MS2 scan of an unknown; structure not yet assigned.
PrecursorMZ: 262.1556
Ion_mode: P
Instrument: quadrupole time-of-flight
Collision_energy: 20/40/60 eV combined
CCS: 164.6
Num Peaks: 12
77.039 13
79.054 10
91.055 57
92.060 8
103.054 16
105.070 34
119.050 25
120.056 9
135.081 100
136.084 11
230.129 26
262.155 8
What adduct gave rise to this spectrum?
[M+H]+
Molecular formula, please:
C14H19N3O2
Please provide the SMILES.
c1cc(CNc2nnc(C(C)C)o2)ccc1COC
